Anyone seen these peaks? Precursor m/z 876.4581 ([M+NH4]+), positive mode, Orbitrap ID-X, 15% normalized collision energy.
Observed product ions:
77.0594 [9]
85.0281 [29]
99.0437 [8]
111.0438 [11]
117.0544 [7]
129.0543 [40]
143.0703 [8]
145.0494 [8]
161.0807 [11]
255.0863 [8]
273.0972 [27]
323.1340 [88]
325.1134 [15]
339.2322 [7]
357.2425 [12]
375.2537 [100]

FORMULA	C42H66O18
NAME	Thevetin B
SMILES	OC1C(COC2OC(CO)C(O)C(O)C2O)OC(OC2C(C)OC(OC3CCC4(C)C(CCC5C4CCC4(C)C(C6=CC(=O)OC6)CCC54O)C3)C(O)C2OC)C(O)C1O
